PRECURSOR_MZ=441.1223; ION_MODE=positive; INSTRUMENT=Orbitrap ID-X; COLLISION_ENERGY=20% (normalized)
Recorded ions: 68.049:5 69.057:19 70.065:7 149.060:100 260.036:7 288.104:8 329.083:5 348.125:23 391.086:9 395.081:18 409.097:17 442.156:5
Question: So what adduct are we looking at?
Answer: [M+H]+
Question: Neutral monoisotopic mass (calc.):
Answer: 440.1139
Question: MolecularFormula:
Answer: C23H21ClN2O5
Question: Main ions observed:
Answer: 395.081 C21H16ClN2O4+; 348.125 C21H18NO4+; 149.060 C9H9O2+
Question: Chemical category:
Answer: Alkaloids and derivatives > Harmala alkaloids
Question: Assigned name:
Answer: RSL3
Question: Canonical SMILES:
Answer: COC(=O)c1ccc(C2c3[nH]c4ccccc4c3CC(C(=O)OC)N2C(=O)CCl)cc1
